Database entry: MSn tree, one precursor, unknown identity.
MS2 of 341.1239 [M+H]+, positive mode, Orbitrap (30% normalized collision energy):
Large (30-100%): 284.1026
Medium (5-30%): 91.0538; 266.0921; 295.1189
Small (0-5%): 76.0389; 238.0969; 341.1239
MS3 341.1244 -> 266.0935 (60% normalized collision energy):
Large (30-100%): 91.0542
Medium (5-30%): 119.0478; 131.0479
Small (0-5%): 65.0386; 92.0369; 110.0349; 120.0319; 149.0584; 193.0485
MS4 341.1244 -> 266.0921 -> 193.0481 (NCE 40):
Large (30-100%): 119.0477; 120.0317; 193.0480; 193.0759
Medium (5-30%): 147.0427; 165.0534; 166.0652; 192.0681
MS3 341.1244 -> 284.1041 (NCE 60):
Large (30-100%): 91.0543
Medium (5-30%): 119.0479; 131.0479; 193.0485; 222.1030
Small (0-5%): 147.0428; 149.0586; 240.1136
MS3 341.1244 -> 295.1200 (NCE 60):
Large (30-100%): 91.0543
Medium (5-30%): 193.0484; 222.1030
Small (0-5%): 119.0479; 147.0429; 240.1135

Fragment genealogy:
C17H17N4O4+ -(C2H5NO2)-> C15H12N3O2+
C17H17N4O4+ -(CH2O2)-> C16H15N4O2+
Which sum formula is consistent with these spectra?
C17H16N4O4
Structure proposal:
O=C(O)CNC(=O)c1c(=O)cc(CCc2ccccc2)n2[nH]cnc12
What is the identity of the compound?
Enarodustat
